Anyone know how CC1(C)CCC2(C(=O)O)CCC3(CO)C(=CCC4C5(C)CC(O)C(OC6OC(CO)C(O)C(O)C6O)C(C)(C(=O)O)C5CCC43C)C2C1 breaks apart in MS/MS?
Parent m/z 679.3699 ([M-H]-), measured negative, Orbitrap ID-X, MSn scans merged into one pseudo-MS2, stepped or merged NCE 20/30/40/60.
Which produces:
ABUNDANT (above 30% of base peak) | 55.0188 [C3H3O-], 425.3061 [C28H41O3-]
LESS ABUNDANT (5-30%) | 57.0344 [C3H5O-], 59.0136 [C2H3O2-], 71.0135 [C3H3O2-], 85.0294 [C4H5O2-], 89.0240 [C3H5O3-], 101.0241 [C4H5O3-], 113.0242 [C5H5O3-], 119.0346 [C4H7O4-], 179.0556 [C6H11O6-], 455.3170 [C29H43O4-]
